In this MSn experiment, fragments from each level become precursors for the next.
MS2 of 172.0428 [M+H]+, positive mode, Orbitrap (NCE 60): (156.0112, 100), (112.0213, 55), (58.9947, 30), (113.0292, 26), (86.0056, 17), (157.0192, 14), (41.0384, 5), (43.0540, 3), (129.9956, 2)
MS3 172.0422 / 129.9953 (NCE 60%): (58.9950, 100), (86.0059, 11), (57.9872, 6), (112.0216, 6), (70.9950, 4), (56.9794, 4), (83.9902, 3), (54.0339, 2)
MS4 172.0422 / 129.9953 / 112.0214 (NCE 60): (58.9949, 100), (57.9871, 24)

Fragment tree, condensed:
C7H10NO2S+, minus C3H6 gives C4H4NO2S+
Give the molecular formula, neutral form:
C7H9NO2S
In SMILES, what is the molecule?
CC(C)c1ncc(C(=O)O)s1
